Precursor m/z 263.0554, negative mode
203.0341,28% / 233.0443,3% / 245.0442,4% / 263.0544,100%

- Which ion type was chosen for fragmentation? [M-H]-
- Monoisotopic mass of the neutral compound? 264.0634
- Formula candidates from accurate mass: C8H13ClN4O4 (+0.5 ppm), C8H12F4O5 (+2.2 ppm), C10H4N10 (+2.4 ppm), C14H13FO2S (+2.5 ppm), C13H12O6 (-2.7 ppm); 14 CHNOPSFCl formulas within 5 ppm
- Which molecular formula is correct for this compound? C13H12O6
- What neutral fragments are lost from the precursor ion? H2O (water) to 245.0442
- Compound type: Benzopyrans / 1-benzopyrans
- Biosynthesis-based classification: Polyketides / Chromanes
- What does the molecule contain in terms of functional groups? phenol, alcohol, benzene ring
- Please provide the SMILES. o1c2c(c(=O)c3cc(O)c(O)cc13)COC(C)(O)C2
- Name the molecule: Penialidin F
- Taxonomic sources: Penicillium simplicissimum, Penicillium janthinellum, Penicillium ianthinellum
- Instrument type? Orbitrap ID-X
- Collision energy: 20% (normalized)
